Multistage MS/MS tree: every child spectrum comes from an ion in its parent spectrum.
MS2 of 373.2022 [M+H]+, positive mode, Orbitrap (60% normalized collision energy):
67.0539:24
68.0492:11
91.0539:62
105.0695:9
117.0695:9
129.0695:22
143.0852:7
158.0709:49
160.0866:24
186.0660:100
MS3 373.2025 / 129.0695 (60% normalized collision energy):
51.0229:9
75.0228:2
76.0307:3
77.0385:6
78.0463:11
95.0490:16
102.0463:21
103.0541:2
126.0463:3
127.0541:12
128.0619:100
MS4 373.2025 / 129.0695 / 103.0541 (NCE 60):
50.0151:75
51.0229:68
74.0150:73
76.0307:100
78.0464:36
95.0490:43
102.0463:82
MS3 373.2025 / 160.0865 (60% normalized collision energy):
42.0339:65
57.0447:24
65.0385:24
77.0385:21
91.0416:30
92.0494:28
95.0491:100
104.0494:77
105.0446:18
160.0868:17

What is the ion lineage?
C23H25N4O+, minus C13H16N4O gives C10H9+, minus C2H2 gives C8H7+
C23H25N4O+, minus C14H15NO gives C9H10N3+
Question: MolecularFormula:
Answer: C23H24N4O
Question: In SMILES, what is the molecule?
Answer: c1cc(-c2n[nH]c(C)n2)ccc1C(=O)N1C2CCC1CC(c1ccccc1)C2
